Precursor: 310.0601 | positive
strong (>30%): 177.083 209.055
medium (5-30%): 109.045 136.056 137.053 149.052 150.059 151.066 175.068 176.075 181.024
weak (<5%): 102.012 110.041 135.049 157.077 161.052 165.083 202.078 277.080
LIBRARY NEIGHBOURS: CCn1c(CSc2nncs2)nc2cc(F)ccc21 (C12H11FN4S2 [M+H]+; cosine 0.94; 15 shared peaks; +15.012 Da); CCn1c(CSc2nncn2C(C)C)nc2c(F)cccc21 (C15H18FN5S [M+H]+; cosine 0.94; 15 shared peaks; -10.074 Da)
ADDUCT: [M+H]+
FORMULA: C12H12FN5S2
FRAGMENTS: 209.055 C10H10FN2S+, 177.083 C10H10FN2+, 149.052 C8H6FN2+
SMILES: C(C)n1c(CSc2nnc(N)s2)nc2c(F)cccc21
INSTRUMENT: Bruker timsTOF Pro 2
COLLISION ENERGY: 40 eV
CCS: 165.3
